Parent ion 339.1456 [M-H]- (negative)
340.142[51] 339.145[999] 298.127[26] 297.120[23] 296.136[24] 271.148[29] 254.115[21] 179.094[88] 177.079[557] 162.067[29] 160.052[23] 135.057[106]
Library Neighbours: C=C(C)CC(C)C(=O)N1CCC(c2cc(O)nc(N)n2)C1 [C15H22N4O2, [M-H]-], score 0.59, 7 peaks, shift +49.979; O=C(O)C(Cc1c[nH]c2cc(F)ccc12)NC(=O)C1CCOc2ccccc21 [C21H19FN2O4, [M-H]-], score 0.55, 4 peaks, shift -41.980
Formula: C18H20N4O3
Precursor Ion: C18H19N4O3-
Rdbe: 11
Smiles: C=CCOc1ccccc1C(=O)N1CCC(c2cc(O)nc(N)n2)C1
Instrument: Bruker timsTOF Pro 2
Collision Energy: 20/40/60 eV combined
Ccs: 196.1
